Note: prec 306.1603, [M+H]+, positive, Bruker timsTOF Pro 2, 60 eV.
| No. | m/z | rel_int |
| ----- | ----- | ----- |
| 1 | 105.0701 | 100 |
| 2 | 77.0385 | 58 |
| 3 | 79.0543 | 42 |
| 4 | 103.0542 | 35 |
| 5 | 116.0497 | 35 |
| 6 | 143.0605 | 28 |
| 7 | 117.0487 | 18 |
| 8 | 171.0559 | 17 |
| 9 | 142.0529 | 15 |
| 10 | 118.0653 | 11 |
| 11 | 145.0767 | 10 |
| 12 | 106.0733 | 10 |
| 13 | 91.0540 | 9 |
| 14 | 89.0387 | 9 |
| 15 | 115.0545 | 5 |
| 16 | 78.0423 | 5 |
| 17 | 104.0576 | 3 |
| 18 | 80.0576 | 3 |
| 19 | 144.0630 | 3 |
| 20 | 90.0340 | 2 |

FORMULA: C19H19N3O
GROUPS: amide, benzene ring, pyrazole
SMILES: CC(c1ccccc1)N(C)C(=O)c1ccc(-n2cccn2)cc1
NAME: N-methyl-N-(1-phenylethyl)-4-(1H-pyrazol-1-yl)benzamide
